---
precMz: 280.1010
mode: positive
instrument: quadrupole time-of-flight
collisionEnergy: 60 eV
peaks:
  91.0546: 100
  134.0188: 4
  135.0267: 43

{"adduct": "[M+H]+", "formula": "C14H17NO3S", "fragments": "135.0267 C8H7S+, 134.0188 C8H6S+, 91.0546 C7H7+", "rdbe": "7", "smiles": "CCOC(=O)C(C)NC(=O)C1Cc2ccccc2S1"}
